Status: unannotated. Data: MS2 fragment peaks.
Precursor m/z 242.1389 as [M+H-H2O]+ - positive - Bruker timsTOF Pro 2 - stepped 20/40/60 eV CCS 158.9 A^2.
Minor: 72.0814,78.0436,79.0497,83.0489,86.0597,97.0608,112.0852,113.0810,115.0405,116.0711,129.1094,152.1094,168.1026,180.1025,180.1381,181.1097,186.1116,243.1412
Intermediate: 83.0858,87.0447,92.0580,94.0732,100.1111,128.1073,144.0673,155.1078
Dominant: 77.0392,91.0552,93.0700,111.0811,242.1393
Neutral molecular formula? C12H21NO5. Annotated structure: CC(C)CC(CNC(=O)C1COCCO1)C(=O)O.
